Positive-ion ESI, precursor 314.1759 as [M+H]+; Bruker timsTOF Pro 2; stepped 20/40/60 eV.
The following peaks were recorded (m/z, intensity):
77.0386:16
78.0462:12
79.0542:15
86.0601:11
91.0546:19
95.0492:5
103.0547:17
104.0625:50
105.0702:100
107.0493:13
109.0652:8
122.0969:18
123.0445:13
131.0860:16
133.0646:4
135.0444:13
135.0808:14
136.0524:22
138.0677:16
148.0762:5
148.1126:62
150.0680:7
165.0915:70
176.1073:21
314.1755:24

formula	C19H23NO3
groups	amide, methoxy, benzene ring
smiles	COc1cc(C)ccc1OC(C)C(=O)NCCc1ccccc1
